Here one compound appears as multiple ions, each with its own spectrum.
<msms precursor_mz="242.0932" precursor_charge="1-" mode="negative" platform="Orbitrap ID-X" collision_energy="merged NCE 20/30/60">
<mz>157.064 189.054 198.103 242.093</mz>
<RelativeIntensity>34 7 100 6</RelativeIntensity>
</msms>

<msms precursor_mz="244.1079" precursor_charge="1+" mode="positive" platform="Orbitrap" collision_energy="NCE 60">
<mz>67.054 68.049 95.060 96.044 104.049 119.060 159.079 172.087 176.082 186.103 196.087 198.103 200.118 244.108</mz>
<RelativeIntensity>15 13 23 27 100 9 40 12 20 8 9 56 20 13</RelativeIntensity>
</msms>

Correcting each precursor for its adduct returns 243.1005 from 242.0932 as [M-H]-; 243.1006 from 244.1079 as [M+H]+.
- Formula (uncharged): C13H13N3O2
- Can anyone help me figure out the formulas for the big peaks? from the [M+H]+ precursor, 200.118 C12H14N3+; 198.103 C12H12N3+; 172.087 C10H10N3+; 159.079 C9H9N3+; 67.054 C5H7+
- Canonical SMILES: O=C(O)C1CCc2nnc(-c3ccccc3)n2C1
